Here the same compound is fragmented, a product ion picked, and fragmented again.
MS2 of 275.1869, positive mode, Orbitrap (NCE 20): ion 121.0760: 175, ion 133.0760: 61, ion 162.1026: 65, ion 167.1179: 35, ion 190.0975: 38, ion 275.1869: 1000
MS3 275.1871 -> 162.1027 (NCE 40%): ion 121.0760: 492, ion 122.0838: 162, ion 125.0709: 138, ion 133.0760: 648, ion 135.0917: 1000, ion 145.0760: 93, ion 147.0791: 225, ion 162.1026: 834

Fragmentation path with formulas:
C15H23N4O+ -(C6H11NO)-> C9H12N3+
Precursor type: [M+H]+
Which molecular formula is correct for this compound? C15H22N4O
Canonical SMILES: Nc1ccnc2c1CN(CC(=O)NCC1CCC1)CC2
